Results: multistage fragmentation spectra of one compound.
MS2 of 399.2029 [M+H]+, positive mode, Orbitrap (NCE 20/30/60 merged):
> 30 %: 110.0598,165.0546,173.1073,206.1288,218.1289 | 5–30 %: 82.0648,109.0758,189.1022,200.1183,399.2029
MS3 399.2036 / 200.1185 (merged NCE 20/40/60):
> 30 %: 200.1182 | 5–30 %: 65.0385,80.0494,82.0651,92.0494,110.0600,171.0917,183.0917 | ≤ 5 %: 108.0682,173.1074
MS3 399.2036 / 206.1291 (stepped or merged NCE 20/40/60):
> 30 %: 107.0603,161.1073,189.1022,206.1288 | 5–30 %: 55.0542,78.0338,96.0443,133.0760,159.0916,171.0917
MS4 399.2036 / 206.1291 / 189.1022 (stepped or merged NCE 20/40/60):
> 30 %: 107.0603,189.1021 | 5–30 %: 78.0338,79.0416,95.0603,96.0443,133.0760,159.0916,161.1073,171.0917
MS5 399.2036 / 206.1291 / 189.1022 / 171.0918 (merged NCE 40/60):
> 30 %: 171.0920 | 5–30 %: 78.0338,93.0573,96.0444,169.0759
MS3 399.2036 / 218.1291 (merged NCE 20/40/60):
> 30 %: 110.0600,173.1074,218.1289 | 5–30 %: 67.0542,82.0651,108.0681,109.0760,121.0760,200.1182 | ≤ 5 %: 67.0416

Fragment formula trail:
C21H27N4O4+, minus C9H13NO4 gives C12H14N3+
C21H27N4O4+, minus C10H11NO3 gives C11H16N3O+, minus H3N gives C11H13N2O+, minus H2O gives C11H11N2+
C21H27N4O4+, minus C9H11NO3 gives C12H16N3O+
Q: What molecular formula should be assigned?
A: C21H26N4O4
Q: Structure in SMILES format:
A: C1CN(c2ncccc2CNC(=O)c2c(OC)cccc2OC)CCC1C(N)=O
